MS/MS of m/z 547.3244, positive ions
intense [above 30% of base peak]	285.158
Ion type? [2M+Na]+. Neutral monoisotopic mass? 262.1681. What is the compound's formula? C15H22N2O2. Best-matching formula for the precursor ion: C30H44N4NaO4+. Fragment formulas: 285.158 C15H22N2NaO2+. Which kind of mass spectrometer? Bruker timsTOF Pro 2. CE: stepped 20/40/60 eV. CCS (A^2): 225.2.
